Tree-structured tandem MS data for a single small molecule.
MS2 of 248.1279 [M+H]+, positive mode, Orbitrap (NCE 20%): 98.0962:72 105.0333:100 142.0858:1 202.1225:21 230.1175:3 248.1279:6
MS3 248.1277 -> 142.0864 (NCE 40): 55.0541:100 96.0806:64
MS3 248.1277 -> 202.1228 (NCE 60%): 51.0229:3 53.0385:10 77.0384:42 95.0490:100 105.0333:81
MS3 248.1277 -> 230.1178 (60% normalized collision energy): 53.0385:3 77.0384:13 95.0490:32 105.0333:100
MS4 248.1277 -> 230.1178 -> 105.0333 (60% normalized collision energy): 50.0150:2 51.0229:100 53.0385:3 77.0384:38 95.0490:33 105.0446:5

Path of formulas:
C14H18NO3+ -(C7H6O)-> C7H12NO2+
C14H18NO3+ -(CH2O2)-> C13H16NO+
C14H18NO3+ -(H2O)-> C14H16NO2+ -(C7H11NO)-> C7H5O+
Provide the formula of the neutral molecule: C14H17NO3
Enter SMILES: CC1(C(=O)O)CCCCN1C(=O)c1ccccc1
